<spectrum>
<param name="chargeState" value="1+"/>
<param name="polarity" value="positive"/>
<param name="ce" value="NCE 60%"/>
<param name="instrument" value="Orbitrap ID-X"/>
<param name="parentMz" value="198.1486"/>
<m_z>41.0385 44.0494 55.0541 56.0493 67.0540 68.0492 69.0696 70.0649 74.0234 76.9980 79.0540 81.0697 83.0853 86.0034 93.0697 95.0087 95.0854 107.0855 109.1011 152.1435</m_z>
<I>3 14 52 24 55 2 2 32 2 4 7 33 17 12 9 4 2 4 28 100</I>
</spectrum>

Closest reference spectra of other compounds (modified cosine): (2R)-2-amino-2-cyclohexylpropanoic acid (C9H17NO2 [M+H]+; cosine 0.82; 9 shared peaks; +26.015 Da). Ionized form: [M+H]+. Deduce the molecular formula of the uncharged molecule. C11H19NO2. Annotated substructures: carboxylic acid; secondary amine; pyrrolidine. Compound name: trans-4-Cyclohexyl-L-proline. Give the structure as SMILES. O=C(O)C1CC(C2CCCCC2)CN1.
